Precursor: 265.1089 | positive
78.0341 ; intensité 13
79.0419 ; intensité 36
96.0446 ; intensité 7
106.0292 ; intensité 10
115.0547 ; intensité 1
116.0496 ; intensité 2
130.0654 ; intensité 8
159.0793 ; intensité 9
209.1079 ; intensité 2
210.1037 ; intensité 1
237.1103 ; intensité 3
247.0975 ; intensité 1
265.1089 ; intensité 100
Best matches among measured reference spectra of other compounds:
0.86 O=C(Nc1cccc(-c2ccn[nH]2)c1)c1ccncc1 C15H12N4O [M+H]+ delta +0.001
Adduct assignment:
[M+H]+
Formula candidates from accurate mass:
C15H12N4O (+1.9 ppm), C7H13F5N4O (+2.5 ppm), C11H17FO6 (+2.7 ppm), C15H20S2 (+3.7 ppm), C7H16F4N4S (-5.9 ppm); 20 CHNOPSFCl formulas within 10 ppm
From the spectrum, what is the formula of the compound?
C15H12N4O
Label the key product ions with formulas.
106.0292 C6H4NO+, 79.0419 C5H5N+, 78.0341 C5H4N+
Structure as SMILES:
O=C(Nc1ccc(-c2cc[nH]n2)cc1)c1ccncc1
MS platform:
Bruker timsTOF Pro 2
Energy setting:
20/40/60 eV combined
CCS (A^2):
169.2
